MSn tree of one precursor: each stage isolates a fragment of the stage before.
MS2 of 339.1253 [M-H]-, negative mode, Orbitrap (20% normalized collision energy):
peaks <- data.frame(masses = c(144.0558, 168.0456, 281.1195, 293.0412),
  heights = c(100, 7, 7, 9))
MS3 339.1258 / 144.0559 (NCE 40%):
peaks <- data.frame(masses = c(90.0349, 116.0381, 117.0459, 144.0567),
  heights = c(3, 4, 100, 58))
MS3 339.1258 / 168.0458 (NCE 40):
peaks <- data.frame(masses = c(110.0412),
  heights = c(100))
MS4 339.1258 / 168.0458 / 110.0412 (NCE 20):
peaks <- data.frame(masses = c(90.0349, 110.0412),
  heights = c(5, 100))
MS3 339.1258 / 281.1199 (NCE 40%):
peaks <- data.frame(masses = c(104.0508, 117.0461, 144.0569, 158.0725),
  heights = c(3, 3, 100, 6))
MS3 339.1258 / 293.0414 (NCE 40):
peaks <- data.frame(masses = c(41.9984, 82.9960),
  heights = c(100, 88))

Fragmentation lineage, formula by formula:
C18H16FN4O2-, minus C10H10FNO2 gives C8H6N3-
C18H16FN4O2-, minus C2H2O2 gives C16H14FN4-
Formula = C18H17FN4O2
Name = 2-(4-fluorophenoxy)-N-{2-[4-(pyridin-4-yl)-1H-pyrazol-1-yl]ethyl}acetamide
Smiles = c1cc(F)ccc1OCC(=O)NCCn1cc(-c2ccncc2)cn1
